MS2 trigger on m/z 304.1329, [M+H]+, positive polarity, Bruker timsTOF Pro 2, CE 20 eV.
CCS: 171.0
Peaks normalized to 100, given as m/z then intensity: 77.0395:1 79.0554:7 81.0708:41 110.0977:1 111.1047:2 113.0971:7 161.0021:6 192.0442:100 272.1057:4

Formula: C12H21N3O4S
Smiles: COC1CCC(N(C)S(=O)(=O)c2c(N)noc2C)CC1
Name: 3-amino-N-(4-methoxycyclohexyl)-N,5-dimethyl-1,2-oxazole-4-sulfonamide
